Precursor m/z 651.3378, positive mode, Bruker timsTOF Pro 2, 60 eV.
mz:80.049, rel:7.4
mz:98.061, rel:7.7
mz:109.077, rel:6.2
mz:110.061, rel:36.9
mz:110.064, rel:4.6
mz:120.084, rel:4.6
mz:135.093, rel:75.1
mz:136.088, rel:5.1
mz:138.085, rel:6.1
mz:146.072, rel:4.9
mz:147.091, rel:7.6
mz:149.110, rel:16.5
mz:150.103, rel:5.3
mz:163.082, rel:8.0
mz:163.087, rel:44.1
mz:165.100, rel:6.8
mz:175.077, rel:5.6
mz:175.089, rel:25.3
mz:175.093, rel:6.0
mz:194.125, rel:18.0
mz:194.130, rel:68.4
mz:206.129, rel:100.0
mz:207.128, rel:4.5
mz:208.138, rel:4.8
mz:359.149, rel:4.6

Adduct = [2M+H]+
Neutral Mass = 325.1651
Formula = C16H19N7O
Precursor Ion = C32H39N14O2+
Fragments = 206.129 C11H16N3O+; 194.130 C10H16N3O+; 135.093 C8H11N2+
Groups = lactam; nitrile; pyrazole
Smiles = Cc1c(C2C(CNc3cnc(C#N)cn3)CC(=O)N2C)cnn1C
